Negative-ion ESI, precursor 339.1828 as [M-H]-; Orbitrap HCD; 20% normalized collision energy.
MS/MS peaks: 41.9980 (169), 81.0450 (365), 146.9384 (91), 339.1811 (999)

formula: C19H24N4O2
diagnostic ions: 41.9980 = cyanate
groups: amide, benzene ring, pyrazole
smiles: n1(C)nccc1C(=O)NCc1ccc2c(c1)CCN2C(=O)CC(C)C
name: 1-METHYL-N-{[1-(3-METHYLBUTANOYL)-2,3-DIHYDRO-1H-INDOL-5-YL]METHYL}-1H-PYRAZOLE-5-CARBOXAMIDE
